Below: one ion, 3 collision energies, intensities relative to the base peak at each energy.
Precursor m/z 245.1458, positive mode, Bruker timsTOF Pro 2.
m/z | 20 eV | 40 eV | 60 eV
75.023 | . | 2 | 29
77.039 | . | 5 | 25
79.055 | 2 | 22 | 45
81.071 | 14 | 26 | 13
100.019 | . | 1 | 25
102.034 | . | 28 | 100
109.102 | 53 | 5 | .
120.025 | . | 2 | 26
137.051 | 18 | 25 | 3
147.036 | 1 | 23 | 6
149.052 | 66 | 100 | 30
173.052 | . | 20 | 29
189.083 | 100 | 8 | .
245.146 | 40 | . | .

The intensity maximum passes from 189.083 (C11H10FN2+) at low energy to 102.034 (C7H4N+) at high energy.
Adduct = [M+H-H2O]+
Formula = C15H19FN2O
Smiles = CC(C)C(O)C1(CNc2ccc(C#N)cc2F)CC1
